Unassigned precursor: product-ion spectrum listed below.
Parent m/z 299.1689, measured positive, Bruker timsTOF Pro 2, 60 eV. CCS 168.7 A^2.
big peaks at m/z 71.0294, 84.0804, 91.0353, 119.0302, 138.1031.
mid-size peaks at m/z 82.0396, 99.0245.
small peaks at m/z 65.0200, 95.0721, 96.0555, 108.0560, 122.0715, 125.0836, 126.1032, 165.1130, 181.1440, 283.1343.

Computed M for [M+H]+: 299.1689 - 1.0073 = 298.1616
Neutral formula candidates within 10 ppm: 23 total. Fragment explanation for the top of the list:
C11H21F3N4O2 -0.1 ppm, 76%
C12H25F2N2O2P -1.8 ppm, 97%
C14H20F2N4O +3.7 ppm, 100%
C11H24F2N4OS -7.6 ppm, 76%
C7H17F3N10 +8.9 ppm, 98%
Most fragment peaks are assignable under C14H20F2N4O, so it is kept (+3.7 ppm, RDBE 6).
Given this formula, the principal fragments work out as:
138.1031 C7H12N3+, loss of C7H9F2NO
119.0302 C5H5F2O+, loss of C9H16N4
91.0353 C4H5F2+, loss of C10H16N4O
84.0804 C5H10N+, loss of C9H11F2N3O
71.0294 C4H4F+, loss of C10H17FN4O
Identification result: 3-tert-butyl-7-[(1S,2S)-2-(difluoromethyl)cyclopropanecarbonyl]-5H,6H,7H,8H-[1,2,4]triazolo[4,3-a]pyrazine (C14H20F2N4O) with SMILES CC(C)(C)c1nnc2n1CCN(C(=O)C1CC1C(F)F)C2.
